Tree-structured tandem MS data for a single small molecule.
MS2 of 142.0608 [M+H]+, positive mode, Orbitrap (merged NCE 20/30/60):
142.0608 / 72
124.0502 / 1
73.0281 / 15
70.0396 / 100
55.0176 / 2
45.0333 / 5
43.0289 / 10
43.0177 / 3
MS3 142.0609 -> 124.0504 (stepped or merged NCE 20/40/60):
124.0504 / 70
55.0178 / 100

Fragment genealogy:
C5H8N3O2+ -(H2O)-> C5H6N3O+
{"formula": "C5H7N3O2", "smiles": "O=C(O)CCn1cncn1"}
